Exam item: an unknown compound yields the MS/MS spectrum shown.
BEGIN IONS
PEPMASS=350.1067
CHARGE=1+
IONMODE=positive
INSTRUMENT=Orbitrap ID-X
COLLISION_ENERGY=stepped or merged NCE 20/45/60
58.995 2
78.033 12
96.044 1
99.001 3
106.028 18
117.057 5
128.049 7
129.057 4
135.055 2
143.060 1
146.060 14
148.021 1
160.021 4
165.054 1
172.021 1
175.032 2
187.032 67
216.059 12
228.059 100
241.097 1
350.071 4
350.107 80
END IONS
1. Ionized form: [M+H]+
2. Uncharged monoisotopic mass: 349.0997
3. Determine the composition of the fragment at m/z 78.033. C5H4N+
4. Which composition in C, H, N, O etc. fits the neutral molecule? C18H15N5OS
5. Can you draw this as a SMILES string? Cc1nn2c(CNC(=O)c3cccnc3)c(-c3ccccc3)nc2s1
6. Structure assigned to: N-({2-METHYL-6-PHENYLIMIDAZO[2,1-B][1,3,4]THIADIAZOL-5-YL}METHYL)PYRIDINE-3-CARBOXAMIDE
